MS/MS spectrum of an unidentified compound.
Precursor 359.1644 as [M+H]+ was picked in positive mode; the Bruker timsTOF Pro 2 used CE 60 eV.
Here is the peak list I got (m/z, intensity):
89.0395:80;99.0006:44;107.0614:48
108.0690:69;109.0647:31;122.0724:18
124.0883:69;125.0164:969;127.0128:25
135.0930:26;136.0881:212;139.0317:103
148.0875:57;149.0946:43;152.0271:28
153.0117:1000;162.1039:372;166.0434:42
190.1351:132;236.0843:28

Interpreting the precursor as [M+H]+ gives M = 359.1644 - 1.0073, i.e. 358.1571 Da.
Accurate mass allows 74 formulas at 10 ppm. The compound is C19H23ClN4O (+3.0 ppm, 10 rings plus double bonds).
How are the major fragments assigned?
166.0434 C9H9ClN+, loss of C10H15N3O
153.0117 C8H6ClO+, loss of C11H18N4
148.0875 C8H10N3+, loss of C11H14ClNO
125.0164 C7H6Cl+, loss of C12H18N4O; chlorobenzyl
124.0883 C6H10N3+, loss of C13H14ClNO
108.0690 C6H8N2+, loss of C13H16ClN2O
89.0395 C7H5+, loss of C12H19ClN4O
Portions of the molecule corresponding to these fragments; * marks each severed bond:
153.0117 *C(=O)c1ccc(Cl)cc1C
125.0164 *c1ccc(Cl)cc1C
124.0883 *N(*)c1cc(CC)ncn1
108.0690 *c1cc(CC)ncn1
Result: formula C19H23ClN4O, SMILES CCc1cc(N2CCCC(NC(=O)c3ccc(Cl)cc3C)C2)ncn1
